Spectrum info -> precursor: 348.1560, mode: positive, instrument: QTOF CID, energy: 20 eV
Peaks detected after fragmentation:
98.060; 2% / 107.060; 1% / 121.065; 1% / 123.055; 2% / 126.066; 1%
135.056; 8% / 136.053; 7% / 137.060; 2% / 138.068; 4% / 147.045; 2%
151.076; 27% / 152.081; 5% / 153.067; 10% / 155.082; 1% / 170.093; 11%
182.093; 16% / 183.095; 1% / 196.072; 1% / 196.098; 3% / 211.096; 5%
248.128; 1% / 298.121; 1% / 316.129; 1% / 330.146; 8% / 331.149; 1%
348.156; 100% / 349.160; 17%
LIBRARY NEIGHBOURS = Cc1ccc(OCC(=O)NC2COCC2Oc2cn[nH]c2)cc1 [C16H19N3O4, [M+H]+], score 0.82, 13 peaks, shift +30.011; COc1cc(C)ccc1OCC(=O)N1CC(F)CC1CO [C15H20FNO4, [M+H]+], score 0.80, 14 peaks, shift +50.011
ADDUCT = [M+H]+
NEUTRAL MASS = 347.1481
FORMULA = C17H21N3O5
PRECURSOR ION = C17H22N3O5+
FRAGMENTS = 182.093 C8H12N3O2+; 170.093 C7H12N3O2+; 151.076 C9H11O2+
RDBE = 9
SMILES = COc1cc(C)ccc1OCC(=O)NC1COCC1Oc1cn[nH]c1
